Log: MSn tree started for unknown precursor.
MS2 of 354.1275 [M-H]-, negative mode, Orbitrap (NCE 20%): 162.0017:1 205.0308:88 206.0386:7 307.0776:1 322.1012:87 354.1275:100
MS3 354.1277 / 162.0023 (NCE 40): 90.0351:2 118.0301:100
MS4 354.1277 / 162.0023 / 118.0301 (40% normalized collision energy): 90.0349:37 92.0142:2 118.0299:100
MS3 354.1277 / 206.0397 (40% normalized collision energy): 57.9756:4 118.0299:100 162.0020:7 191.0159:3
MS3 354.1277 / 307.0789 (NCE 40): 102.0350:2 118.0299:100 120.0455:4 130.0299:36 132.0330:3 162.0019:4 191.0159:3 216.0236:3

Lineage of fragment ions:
C19H20N3O2S-, minus C10H12O gives C9H8N3OS-
{"formula": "C19H21N3O2S", "smiles": "COc1ccc(-c2nc(SCC(Cc3ccccc3)OC)n[nH]2)cc1"}
